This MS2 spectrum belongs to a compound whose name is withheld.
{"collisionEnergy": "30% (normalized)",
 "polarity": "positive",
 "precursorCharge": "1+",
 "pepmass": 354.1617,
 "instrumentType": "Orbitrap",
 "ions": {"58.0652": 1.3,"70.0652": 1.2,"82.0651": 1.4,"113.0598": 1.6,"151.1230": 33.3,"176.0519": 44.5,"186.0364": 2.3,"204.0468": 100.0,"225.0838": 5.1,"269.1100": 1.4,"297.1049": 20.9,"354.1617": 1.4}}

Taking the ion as [M+H]+, the neutral mass is 354.1617 - 1.0073 = 353.1544 Da.
Formula: C17H21F2N3O3, -1.9 ppm, RDBE 8 (one of 29 candidates at 5 ppm).
Breaking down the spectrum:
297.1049 C14H15F2N2O3+, loss of C3H7N
225.0838 C11H11F2N2O+, loss of C6H11NO2
151.1230 C9H15N2+, loss of C8H7F2NO3
Substructures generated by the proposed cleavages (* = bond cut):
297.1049 *C(=O)C1CCCN(C(=O)c2cccc(OCC(F)F)n2)C1
Solution: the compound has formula C17H21F2N3O3 and SMILES O=C(NC1CC1)C1CCCN(C(=O)c2cccc(OCC(F)F)n2)C1.
